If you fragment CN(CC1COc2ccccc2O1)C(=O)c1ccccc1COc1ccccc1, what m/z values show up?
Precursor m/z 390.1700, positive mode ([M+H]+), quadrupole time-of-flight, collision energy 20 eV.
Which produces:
mass = [296.1288, 211.0762, 390.1712, 180.1026]
rel_int = [999, 367, 109, 59]
annotation = ["C18H18NO3+", "C14H11O2+", "C24H24NO4+", "C10H14NO2+"]
